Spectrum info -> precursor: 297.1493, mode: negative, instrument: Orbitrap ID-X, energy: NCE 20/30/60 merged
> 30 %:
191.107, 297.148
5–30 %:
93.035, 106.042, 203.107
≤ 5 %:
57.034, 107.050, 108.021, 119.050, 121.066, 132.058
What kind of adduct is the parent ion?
[M-H]-
What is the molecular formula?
C19H22O3
Assign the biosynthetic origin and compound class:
Shikimates and Phenylpropanoids / Diarylheptanoids
Compound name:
Acerogenin G
Propose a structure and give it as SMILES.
O=C(CCCCc1ccc(O)cc1)CCc1ccc(O)cc1
